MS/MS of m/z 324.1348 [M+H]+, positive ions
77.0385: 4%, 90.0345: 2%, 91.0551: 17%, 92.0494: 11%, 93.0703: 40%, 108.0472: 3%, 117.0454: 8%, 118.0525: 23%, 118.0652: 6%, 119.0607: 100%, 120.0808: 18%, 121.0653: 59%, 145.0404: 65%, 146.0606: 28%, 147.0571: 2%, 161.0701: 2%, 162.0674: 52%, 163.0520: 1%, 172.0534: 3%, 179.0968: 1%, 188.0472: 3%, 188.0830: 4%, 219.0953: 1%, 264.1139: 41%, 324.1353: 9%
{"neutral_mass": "323.1270", "formula": "C18H17N3O3", "groups": "carboxylic acid, amide, benzene ring, pyrazole", "smiles": "Cc1ccccc1C(CC(=O)O)NC(=O)c1ccc2[nH]ncc2c1", "instrument": "Bruker timsTOF Pro 2", "collision_energy": "40 eV", "ccs": "190.7"}
